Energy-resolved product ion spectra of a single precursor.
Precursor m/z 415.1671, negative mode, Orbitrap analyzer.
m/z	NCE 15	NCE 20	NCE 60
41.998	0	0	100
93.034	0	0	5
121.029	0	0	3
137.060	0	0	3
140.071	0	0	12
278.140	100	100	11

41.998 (CNO-) becomes the base peak at high energy, while 278.140 (C15H20NO4-) holds that role at low energy.
1. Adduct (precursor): [M-H]-
2. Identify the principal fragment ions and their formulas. 278.140 C15H20NO4-; 140.071 C7H10NO2-; 41.998 CNO-
3. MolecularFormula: C22H25FN2O5
4. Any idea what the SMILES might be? COc1ccc(C(=O)NC2CCCC(OC(=O)Nc3ccc(F)cc3)C2)c(OC)c1
